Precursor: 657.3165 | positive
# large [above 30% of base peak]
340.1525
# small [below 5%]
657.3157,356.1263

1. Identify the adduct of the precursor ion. [2M+Na]+
2. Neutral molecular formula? C18H23NO4
3. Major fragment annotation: 340.1525 C18H23NNaO4+
4. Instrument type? Bruker timsTOF Pro 2
5. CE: 20/40/60 eV combined
6. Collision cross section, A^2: 266.1
